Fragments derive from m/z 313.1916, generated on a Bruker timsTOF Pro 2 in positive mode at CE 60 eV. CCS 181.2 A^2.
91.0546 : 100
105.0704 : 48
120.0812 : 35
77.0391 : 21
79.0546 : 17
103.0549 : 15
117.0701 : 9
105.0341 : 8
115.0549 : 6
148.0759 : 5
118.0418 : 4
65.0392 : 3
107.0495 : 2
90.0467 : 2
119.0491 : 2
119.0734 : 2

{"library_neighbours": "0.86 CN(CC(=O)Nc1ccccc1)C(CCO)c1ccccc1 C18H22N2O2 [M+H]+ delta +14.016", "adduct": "[M+H]+", "neutral_mass": "312.1838", "candidate_formulas": "C11H26ClFN6O (+0.8 ppm), C19H24N2O2 (+1.7 ppm), C11H28N4O4S (+3.8 ppm), C15H30ClFO3 (-7.8 ppm), C14H22F2N6 (-9.9 ppm); 26 CHNOPSFCl formulas within 10 ppm", "formula": "C19H24N2O2", "fragments": "120.0812 C8H10N+, 117.0701 C9H9+, 105.0704 C8H9+, 105.0341 C7H5O+, 103.0549 C8H7+, 91.0546 C7H7+, 79.0546 C6H7+, 77.0391 C6H5+", "smiles": "CNC(=O)c1ccc(CN(C)C(CCO)c2ccccc2)cc1"}
